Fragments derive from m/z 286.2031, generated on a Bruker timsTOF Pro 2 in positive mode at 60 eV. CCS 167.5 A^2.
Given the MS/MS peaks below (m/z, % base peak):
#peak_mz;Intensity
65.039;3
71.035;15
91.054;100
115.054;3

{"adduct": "[M+H]+", "formula": "C16H23N5", "fragments": "115.054 C9H7+, 91.054 C7H7+, 71.035 CH3N4+", "smiles": "CCCn1nnnc1CNC(c1ccccc1)C1CCC1"}
